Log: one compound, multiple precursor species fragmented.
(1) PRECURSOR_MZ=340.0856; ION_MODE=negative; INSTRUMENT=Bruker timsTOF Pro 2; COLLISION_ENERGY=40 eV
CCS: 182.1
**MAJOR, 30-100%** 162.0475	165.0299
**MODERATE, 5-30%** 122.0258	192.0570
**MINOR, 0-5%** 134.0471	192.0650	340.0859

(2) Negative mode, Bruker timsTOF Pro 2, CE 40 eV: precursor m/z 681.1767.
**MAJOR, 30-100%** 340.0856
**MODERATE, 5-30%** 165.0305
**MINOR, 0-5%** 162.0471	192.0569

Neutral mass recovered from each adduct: 341.0929 from 340.0856 as [M-H]-; 341.0920 from 681.1767 as [2M-H]-.
Formula	C16H12FN5O3
Fragments	from the [2M-H]- precursor, 340.0856 C16H11FN5O3-, 165.0305 C7H5N2O3-
Smiles	O=C(NCc1nc(-c2ccc(F)cc2)n[nH]1)c1ccc([N+](=O)[O-])cc1
